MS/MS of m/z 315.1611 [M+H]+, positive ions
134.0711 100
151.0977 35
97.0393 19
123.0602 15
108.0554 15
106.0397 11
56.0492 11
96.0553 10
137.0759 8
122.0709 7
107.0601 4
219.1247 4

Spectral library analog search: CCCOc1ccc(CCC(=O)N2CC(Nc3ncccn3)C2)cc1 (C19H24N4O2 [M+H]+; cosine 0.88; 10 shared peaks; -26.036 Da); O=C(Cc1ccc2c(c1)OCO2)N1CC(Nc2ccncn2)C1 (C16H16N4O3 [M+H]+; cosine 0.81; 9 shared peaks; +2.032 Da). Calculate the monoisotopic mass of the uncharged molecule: 314.1543. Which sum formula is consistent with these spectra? C17H19FN4O. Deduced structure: Cc1ccc(CCC(=O)N2CC(Nc3ncccn3)C2)cc1F. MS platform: Orbitrap ID-X. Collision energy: NCE 60%.
